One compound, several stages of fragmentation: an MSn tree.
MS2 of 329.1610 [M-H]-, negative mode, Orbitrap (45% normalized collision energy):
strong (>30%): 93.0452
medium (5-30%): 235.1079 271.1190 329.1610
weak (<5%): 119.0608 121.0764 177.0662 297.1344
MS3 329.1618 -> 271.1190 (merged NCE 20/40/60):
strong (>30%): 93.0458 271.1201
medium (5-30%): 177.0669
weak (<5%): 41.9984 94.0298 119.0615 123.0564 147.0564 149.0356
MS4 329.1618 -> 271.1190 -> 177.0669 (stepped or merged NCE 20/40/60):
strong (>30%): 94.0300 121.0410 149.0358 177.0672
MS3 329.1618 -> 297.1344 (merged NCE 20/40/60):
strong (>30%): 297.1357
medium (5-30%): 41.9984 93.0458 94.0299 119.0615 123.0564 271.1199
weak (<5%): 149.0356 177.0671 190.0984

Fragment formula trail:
C17H21N4O3- -(C3H6O)-> C14H15N4O2- -(C5H6N2)-> C9H9N2O2-
C17H21N4O3- -(CH4O)-> C16H17N4O2-
{"formula": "C17H22N4O3", "smiles": "n1ccc(CNC(=O)C2CCc3nc[nH]c3C2)cc1OCCOC"}
